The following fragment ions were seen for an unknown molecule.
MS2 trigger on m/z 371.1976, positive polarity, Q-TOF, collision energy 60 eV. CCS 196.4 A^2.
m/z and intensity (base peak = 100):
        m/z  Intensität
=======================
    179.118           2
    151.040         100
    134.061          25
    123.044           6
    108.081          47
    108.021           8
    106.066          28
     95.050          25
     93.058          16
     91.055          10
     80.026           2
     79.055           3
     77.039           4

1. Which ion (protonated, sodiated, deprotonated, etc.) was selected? [M+H]+
2. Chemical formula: C21H26N2O4
3. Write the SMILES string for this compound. CCNC(=O)c1ccc(C)c(NC(=O)c2ccc(OC)cc2OC(C)C)c1
